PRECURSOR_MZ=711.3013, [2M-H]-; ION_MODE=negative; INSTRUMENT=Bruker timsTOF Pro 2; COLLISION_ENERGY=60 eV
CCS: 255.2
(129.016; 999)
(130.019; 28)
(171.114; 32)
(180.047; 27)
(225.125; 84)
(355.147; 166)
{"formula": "C17H22F2N2O4", "precursor_ion": "C34H43F4N4O8-", "fragments": "355.147 C17H21F2N2O4-; 225.125 C11H17N2O3-; 129.016 C6H3F2O-", "groups": "carboxylic acid, amide, tertiary amine, benzene ring, piperazine, aryl fluoride", "smiles": "CC(Oc1cccc(F)c1F)C(=O)N1CCN(CCCC(=O)O)CC1"}
